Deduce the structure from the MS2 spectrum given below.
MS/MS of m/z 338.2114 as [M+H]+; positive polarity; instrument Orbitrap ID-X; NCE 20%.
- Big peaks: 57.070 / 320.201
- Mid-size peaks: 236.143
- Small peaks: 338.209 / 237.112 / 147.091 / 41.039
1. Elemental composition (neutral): C22H27NO2
2. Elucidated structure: CC(C)(C)C(=O)N1CCCC1C(O)(c1ccccc1)c1ccccc1
